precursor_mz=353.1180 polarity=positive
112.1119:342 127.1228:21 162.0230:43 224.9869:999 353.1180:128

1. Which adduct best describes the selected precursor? [M+H]+
2. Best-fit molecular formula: C18H22Cl2N2O
3. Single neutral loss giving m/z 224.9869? C7H16N2
4. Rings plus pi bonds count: 8
5. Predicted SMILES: CCN1CCCC1CNCc1ccc(-c2cc(Cl)ccc2Cl)o1
6. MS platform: Orbitrap ID-X
7. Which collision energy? NCE 20/30/60 merged
